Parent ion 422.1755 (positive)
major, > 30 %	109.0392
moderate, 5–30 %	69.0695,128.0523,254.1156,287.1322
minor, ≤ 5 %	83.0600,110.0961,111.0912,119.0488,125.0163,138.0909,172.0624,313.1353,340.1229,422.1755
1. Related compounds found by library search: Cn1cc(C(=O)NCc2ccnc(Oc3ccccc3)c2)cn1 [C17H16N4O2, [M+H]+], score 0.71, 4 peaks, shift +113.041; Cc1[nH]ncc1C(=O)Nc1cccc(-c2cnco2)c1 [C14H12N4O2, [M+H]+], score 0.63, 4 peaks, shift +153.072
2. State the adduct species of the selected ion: [M+H]+
3. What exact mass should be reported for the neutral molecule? 421.1685
4. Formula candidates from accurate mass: C21H23N7OS (-0.6 ppm), C17H25F6NO4 (-1.3 ppm), C14H29F2N3O7S (-2.9 ppm), C18H21F6N5 (-4.5 ppm); 72 CHNOPSFCl formulas within 5 ppm
5. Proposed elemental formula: C21H23N7OS
6. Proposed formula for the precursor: C21H24N7OS+
7. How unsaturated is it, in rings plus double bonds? 14
8. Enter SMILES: s1c(N2CCCCC2)nn2c(NC(=O)c3ccnn3C)c(-c3cccc(C)c3)nc12
9. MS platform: Orbitrap ID-X
10. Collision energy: NCE 45
